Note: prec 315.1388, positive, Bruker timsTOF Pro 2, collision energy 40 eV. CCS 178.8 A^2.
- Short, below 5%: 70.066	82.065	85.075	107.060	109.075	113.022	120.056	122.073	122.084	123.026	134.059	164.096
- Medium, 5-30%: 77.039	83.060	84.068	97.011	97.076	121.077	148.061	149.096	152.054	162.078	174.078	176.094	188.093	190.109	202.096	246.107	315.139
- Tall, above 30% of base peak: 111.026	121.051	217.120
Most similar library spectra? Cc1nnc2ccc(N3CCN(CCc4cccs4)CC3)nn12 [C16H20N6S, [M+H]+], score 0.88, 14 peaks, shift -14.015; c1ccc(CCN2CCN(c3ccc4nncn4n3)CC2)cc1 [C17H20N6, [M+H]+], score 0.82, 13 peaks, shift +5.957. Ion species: [M+H]+. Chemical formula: C15H18N6S. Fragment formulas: 217.120 C10H13N6+, 202.096 C9H10N6+, 121.051 C5H5N4+, 111.026 C6H7S+, 97.076 C5H9N2+. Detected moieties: tertiary amine; piperazine; thiophene. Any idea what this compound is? 1-[2-(thiophen-2-yl)ethyl]-4-{[1,2,4]triazolo[4,3-b]pyridazin-6-yl}piperazine. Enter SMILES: c1nnc2ccc(N3CCN(CCc4cccs4)CC3)nn12.
